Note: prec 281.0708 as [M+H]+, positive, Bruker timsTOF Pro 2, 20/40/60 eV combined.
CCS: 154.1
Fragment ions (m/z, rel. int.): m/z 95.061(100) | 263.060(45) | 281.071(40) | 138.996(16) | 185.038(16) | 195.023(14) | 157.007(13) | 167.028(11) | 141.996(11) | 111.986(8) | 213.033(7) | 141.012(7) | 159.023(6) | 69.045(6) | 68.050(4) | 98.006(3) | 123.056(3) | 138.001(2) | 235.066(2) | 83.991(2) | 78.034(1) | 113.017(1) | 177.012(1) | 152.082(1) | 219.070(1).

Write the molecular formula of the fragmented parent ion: C11H13N4O3S+
What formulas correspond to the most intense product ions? 263.060 C11H11N4O2S+, 195.023 C8H7N2O2S+, 185.038 C7H9N2O2S+, 167.028 C7H7N2OS+, 157.007 C5H5N2O2S+, 141.996 C5H4NO2S+, 138.996 C5H3N2OS+, 95.061 C5H7N2+
From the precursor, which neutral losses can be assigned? H2O (water) to 263.060
Give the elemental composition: C11H12N4O3S
Groups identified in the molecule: carboxylic acid; amide; pyrazole; thiazole
Compound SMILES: CC(C(=O)NCc1nc(C(=O)O)cs1)n1cccn1
